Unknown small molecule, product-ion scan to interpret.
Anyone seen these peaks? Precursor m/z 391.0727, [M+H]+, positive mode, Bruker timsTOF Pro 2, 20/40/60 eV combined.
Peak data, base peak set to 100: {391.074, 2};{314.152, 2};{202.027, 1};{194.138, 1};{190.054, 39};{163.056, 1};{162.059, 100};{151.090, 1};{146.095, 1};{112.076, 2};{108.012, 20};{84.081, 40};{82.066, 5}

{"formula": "C15H19ClN2O6S", "smiles": "CS(=O)(=O)N1CCC(C(=O)Nc2ccc(OCC(=O)O)c(Cl)c2)CC1"}
